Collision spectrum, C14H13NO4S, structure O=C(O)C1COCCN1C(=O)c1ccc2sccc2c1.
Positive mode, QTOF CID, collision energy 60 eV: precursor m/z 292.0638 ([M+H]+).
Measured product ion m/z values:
strong (>30%): 89.039 133.011
medium (5-30%): 161.006
weak (<5%): 135.007
Collision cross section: 163.9
